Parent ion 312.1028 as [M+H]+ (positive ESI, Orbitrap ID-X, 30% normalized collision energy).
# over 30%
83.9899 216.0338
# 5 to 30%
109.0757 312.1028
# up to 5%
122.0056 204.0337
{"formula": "C14H13N7S", "smiles": "c1c(C)nn(Cc2nnc3sc(-c4ccncc4)nn23)c1C"}
